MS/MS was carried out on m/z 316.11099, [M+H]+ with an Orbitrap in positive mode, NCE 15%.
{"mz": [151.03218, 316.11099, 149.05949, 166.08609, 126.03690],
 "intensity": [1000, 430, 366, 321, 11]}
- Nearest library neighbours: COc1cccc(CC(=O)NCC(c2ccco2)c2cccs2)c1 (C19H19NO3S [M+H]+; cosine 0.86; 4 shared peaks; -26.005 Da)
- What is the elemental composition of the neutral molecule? C16H17N3O2S
- Can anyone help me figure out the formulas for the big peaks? 166.08609 C9H12NO2+, 151.03218 C7H7N2S+, 149.05949 C9H9O2+
- Structure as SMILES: c1(NC(=S)NC(=O)c2cccc(C)c2OC)cccc(C)n1
- What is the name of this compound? 2-methoxy-3-methyl-N-[(6-methylpyridin-2-yl)carbamothioyl]benzamide
